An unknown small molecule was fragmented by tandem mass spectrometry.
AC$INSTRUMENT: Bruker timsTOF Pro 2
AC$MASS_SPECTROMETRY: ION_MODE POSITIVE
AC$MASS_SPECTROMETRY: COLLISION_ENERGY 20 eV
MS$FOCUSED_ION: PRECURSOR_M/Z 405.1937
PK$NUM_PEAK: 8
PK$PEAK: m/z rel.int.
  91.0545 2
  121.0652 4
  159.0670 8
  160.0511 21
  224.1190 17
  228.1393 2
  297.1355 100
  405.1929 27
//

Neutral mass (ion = [M+H]+): 405.1937 - 1.0073 = 404.1864 Da.
formula_candidates=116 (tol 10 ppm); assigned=C23H24N4O3; error=+3.9 ppm; rdbe=14
Interpreting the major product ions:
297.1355 C16H17N4O2+, loss of C7H8O
160.0511 C8H6N3O+, loss of C15H19NO2
159.0670 C8H7N4+, loss of C15H18O3
121.0652 C8H9O+, loss of C15H16N4O2
Record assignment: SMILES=Cc1ccn2ncc(C(=O)NC3C4CCC(C4)C3C(=O)OCc3ccccc3)c2n1; formula=C23H24N4O3
